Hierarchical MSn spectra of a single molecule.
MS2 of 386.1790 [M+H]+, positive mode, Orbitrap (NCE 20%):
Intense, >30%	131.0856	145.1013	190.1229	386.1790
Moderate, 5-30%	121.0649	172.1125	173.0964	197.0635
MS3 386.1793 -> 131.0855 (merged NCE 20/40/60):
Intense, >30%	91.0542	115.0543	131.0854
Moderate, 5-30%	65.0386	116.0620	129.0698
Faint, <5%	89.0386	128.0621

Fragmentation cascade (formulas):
C22H28NO3S+ -(C12H17NO3S)-> C10H11+
MolecularFormula:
C22H27NO3S
Write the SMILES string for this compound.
CCS(=O)(=O)c1ccc(C(C)NC(=O)C2(c3cccc(C)c3)CCC2)cc1
